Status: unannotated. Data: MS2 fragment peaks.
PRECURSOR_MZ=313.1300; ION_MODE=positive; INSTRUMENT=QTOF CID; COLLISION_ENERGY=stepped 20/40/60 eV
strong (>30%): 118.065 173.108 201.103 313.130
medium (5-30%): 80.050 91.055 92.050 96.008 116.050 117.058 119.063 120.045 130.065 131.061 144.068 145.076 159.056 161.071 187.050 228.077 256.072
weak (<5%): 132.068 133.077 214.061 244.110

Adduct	[M+H]+
Neutral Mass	312.1222
Precursor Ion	C16H17N4O3+
Fragments	256.072 C13H10N3O3+; 201.103 C12H13N2O+; 173.108 C11H13N2+; 159.056 C9H7N2O+; 145.076 C9H9N2+; 120.045 C7H6NO+; 118.065 C8H8N+; 117.058 C8H7N+
Formula	C16H16N4O3
Rdbe	11
Smiles	O=C(NC1CC(=O)N(C2CC2)C1c1cccnc1)c1ccon1
